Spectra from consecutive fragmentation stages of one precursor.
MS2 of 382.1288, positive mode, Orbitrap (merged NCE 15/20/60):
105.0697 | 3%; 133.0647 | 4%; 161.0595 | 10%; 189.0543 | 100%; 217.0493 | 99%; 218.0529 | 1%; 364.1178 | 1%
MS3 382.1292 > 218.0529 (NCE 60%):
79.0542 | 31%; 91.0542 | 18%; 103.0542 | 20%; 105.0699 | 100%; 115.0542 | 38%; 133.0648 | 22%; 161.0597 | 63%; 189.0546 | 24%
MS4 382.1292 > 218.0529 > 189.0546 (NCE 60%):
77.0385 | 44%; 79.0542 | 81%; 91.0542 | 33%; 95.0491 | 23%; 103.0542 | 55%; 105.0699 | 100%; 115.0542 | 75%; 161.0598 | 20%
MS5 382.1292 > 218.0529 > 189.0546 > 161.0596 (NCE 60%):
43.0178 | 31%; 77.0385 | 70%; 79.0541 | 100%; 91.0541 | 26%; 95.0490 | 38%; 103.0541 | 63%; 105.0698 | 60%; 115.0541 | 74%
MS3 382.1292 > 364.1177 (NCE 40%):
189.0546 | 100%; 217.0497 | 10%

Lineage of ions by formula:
C21H20NO6+ -(H2O)-> C21H18NO5+
{"adduct": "[M+H]+", "formula": "C21H19NO6", "smiles": "o1c(=O)c(CC(=O)NC(Cc2ccccc2)C(=O)O)c(C)c2ccc(O)cc12", "name": "EiM07-28439"}
